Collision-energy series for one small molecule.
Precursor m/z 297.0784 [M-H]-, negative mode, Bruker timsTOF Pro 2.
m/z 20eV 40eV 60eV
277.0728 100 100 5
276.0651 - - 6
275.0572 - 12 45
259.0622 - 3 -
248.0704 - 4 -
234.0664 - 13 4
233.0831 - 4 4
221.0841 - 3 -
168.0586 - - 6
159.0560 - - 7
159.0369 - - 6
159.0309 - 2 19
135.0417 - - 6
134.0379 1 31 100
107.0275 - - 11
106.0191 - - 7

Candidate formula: C15H11FN4O2. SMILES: O=C(c1ccnc2[nH]c(O)nc12)N1CCc2cccc(F)c21.
